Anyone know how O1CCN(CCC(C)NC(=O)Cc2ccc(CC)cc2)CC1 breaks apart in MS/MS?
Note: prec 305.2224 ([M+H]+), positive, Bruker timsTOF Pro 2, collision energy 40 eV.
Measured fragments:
m/e = 91.0546,100.0763,119.0857,164.1075,218.1544
Int. = 0.05,0.07,1.00,0.02,0.81
annotation = C7H7+,C5H10NO+,C9H11+,C10H14NO+,C14H20NO+
